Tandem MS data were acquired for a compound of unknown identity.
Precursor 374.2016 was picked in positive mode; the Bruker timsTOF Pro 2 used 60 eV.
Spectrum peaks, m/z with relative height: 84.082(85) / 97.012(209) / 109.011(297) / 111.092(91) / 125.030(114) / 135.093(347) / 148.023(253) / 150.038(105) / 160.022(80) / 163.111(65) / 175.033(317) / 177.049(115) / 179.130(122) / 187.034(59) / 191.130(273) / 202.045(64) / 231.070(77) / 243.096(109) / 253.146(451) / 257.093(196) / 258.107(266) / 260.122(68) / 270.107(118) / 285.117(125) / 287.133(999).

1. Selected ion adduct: [M+H]+
2. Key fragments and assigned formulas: 287.133 C15H19N4S+; 258.107 C14H16N3S+; 191.130 C10H15N4+; 148.023 C8H6NS+; 109.011 C6H5S+
3. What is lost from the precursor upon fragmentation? C4H9NO (morpholine) to 287.133
4. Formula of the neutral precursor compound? C19H27N5OS
5. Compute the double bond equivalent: 9
6. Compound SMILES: c1csc(C(CNc2cc(N3CCCCC3)ncn2)N2CCOCC2)c1
